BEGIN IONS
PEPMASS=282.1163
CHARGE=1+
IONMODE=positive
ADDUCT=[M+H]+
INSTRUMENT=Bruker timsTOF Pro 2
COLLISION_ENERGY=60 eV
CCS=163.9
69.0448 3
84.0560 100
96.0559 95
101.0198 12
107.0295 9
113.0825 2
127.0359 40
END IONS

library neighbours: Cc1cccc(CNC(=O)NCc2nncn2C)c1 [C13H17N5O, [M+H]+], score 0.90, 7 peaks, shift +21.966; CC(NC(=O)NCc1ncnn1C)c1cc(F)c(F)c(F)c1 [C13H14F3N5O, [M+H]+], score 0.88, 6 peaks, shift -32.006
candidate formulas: C12H13F2N5O (+0.7 ppm), C12H21F2NS2 (+2.4 ppm), C15H12FN5 (+4.8 ppm); 19 CHNOPSFCl formulas within 10 ppm
formula: C12H13F2N5O
fragments: 127.0359 C7H5F2+; 107.0295 C7H4F+; 96.0559 C4H6N3+; 84.0560 C3H6N3+; 69.0448 C3H5N2+
name: 1-[(3,5-difluorophenyl)methyl]-3-[(1-methyl-1H-1,2,4-triazol-5-yl)methyl]urea
smiles: Cn1ncnc1CNC(=O)NCc1cc(F)cc(F)c1
